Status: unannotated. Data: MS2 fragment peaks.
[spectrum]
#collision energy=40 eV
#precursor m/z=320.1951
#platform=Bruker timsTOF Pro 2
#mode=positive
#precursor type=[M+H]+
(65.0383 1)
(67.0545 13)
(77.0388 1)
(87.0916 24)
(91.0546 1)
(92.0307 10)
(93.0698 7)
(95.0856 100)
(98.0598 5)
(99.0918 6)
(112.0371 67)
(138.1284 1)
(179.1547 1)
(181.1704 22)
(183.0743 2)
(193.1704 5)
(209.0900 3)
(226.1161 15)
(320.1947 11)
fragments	226.1161 C8H15F3N3O+, 181.1704 C11H21N2+, 112.0371 C3H5F3N+, 95.0856 C7H11+, 87.0916 C4H11N2+
formula	C15H24F3N3O
rdbe	4
groups	amide; secondary amine; tertiary amine; piperazine; trifluoromethyl
smiles	O=C(CNCC(F)(F)F)N1CCN(C2CC3CCC2C3)CC1
